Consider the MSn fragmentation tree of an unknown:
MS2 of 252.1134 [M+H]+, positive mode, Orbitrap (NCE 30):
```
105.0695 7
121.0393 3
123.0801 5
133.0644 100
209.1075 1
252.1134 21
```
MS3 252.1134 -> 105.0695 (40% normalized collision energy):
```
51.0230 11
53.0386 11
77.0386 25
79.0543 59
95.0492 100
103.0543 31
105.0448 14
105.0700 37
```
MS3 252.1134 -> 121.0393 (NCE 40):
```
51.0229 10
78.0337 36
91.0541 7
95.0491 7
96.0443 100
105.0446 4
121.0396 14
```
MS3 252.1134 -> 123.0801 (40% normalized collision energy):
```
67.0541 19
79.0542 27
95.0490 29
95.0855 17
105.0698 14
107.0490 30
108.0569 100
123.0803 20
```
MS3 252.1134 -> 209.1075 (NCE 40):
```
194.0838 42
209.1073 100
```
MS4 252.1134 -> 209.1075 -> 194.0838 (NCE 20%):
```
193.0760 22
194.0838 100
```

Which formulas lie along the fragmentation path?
C15H14N3O+ -(C7H5N3O)-> C8H9+
C15H14N3O+ -(CHNO)-> C14H13N2+ -(CH3)-> C13H10N2+
{"formula": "C15H13N3O", "smiles": "Cc1ccc(C)c(-c2nc(-c3ccccn3)no2)c1"}
